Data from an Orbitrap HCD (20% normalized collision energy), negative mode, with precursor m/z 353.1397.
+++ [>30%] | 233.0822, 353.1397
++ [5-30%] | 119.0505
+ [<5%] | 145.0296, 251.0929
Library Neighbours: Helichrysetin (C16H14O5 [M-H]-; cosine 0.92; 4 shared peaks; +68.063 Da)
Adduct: [M-H]-
Formula: C21H22O5
Fragments: 233.0822 C13H13O4-; 119.0505 C8H7O-
Class: Phenylpropanoids and polyketides > Flavonoids > Flavans
Np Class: Shikimates and Phenylpropanoids > Flavonoids
Smiles: COc1cc(O)c(CC=C(C)C)c2c1C(=O)CC(c1ccc(O)cc1)O2
Name: Isoxanthohumol(Sophora)
